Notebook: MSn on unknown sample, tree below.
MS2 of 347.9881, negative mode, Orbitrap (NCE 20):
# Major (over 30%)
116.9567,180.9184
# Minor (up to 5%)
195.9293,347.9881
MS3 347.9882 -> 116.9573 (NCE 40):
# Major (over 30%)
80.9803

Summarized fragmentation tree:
C11H11ClN3O4S2- -(C7H9N3O4S)-> C4H2ClS-
1. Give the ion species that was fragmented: [M-H]-
2. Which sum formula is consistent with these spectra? C11H12ClN3O4S2
3. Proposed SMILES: Cc1c(C(NS(=O)(=O)c2ccc(Cl)s2)C(=O)O)cnn1C
4. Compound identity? 2-(5-chlorothiophene-2-sulfonamido)-2-(1,5-dimethyl-1H-pyrazol-4-yl)acetic acid
